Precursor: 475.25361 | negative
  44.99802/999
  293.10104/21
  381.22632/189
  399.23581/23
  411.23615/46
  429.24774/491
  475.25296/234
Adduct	[M+HCOO]-
Neutral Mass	430.2567
Candidate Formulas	C24H32F2N4O (+2.3 ppm), C22H38O8 (-2.9 ppm), C19H38F3N2O3P (-4.2 ppm); 37 CHNOPSFCl formulas within 5 ppm
Formula	C22H38O8
Class	Organooxygen compounds / Carbohydrates and carbohydrate conjugates
Smiles	COC1OC(OC)C(O)(CCC2(C)C(C)CCC3(C)C2CC(O)C(O)C32CO2)C1O
Instrument	Orbitrap ID-X
Collision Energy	NCE 20
